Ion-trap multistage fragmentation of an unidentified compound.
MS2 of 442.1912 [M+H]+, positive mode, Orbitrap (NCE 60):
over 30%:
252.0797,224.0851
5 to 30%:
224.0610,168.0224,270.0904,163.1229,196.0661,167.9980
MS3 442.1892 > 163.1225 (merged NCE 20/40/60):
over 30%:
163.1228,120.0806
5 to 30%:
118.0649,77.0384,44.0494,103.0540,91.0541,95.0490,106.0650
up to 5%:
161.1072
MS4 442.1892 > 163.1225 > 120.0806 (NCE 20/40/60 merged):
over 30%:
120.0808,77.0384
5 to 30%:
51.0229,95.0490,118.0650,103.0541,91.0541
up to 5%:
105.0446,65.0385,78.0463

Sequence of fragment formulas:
C22H28N5O3S+ -(C12H13N3O3S)-> C10H15N2+ -(C2H5N)-> C8H10N+
1. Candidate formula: C22H27N5O3S
2. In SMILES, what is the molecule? CC(C)CN1C(=O)CSc2cnn(CC(=O)N3CCN(c4ccccc4)CC3)c(=O)c21
